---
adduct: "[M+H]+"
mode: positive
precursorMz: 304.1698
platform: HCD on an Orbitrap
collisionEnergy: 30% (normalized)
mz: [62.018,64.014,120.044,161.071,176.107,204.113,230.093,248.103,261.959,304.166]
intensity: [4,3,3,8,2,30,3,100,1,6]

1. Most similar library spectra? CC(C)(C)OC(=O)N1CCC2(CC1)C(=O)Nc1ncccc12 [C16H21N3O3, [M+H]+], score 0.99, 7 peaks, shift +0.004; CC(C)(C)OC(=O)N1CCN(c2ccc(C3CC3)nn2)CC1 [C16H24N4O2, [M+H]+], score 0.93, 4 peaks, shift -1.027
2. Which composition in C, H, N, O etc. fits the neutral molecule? C21H21NO
